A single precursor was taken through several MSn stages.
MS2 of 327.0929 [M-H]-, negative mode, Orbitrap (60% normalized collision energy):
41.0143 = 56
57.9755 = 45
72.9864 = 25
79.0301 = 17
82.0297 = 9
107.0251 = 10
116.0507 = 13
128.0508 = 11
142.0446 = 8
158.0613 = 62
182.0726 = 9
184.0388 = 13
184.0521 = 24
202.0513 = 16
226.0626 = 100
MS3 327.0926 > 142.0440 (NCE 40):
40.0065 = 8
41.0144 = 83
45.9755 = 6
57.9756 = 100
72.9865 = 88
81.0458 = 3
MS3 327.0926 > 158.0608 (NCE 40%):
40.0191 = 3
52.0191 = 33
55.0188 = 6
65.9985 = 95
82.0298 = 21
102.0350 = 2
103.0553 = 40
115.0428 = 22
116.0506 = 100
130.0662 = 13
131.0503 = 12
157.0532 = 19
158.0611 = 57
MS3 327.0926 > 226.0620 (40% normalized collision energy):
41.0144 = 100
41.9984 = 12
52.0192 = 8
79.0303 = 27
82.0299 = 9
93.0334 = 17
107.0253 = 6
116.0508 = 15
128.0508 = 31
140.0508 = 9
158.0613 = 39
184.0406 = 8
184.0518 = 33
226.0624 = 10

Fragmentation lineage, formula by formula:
C16H15N4O2S- -(C11H7NO2)-> C5H8N3S-
C16H15N4O2S- -(C6H7N3OS)-> C10H8NO-
- Give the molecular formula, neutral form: C16H16N4O2S
- Deduced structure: Cc1onc(-c2ccccc2)c1C(=O)Nc1nnc(C(C)C)s1
